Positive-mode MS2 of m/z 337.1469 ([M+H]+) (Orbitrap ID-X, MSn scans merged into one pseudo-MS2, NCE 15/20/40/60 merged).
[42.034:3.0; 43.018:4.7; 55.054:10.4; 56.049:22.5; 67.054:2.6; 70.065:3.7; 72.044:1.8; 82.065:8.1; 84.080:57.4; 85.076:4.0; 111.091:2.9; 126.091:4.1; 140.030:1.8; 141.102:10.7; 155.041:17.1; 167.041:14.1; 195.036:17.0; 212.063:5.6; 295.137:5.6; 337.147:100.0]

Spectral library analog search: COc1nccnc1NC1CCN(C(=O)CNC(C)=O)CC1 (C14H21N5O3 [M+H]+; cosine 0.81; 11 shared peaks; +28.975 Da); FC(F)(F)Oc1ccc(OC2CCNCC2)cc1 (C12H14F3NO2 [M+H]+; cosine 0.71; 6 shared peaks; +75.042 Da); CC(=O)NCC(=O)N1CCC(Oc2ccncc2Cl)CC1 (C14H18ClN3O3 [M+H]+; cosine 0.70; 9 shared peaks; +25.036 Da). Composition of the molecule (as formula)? C16H18F2N4O2. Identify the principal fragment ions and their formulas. 195.036 C9H5F2N2O+; 167.041 C8H5F2N2+; 155.041 C7H5F2N2+; 84.080 C5H10N+; 56.049 C3H6N+. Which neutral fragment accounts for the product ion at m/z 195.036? C7H14N2O. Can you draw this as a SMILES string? CC(=O)N1CCC(NC(=O)Cn2cnc3cc(F)c(F)cc32)CC1.
